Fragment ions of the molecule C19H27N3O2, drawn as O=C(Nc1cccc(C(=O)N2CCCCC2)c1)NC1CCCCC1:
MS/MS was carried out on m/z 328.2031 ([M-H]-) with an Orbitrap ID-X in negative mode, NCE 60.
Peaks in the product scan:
[92.0499,6] (C6H6N-); [110.0604,2] (C6H8NO-); [175.1231,8] (C11H15N2-); [203.1178,100] (C12H15N2O-)
